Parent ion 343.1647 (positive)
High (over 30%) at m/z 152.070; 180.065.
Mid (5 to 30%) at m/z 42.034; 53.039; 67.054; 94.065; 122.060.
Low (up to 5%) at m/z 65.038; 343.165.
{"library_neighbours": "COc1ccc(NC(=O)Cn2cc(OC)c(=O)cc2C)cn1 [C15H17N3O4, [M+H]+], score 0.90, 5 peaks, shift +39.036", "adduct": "[M+H]+", "candidate_formulas": "C19H22N2O4 (-1.6 ppm), C10H24FN6O4P (-1.9 ppm), C9H24Cl2N10 (+3.4 ppm); 27 CHNOPSFCl formulas within 5 ppm", "formula": "C19H22N2O4", "precursor_ion": "C19H23N2O4+", "rdbe": "10", "groups": "amide; methoxy; benzene ring; pyridine; morpholine", "smiles": "COc1cn(CC(=O)N2CCOC(c3ccccc3)C2)c(C)cc1=O", "instrument": "Orbitrap ID-X, MSn scans merged into one pseudo-MS2", "collision_energy": "NCE 15/20/40/60 merged"}
